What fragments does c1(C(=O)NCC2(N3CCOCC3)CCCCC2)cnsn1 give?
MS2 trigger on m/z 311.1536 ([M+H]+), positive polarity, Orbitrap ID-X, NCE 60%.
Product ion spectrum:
'44.0493': 34
'55.0540': 75
'67.0539': 371
'70.0648': 144
'88.0753': 728
'93.0695': 82
'95.0852': 1000
'112.9800': 870
'130.0066': 147
'130.9906': 115
'142.0066': 136
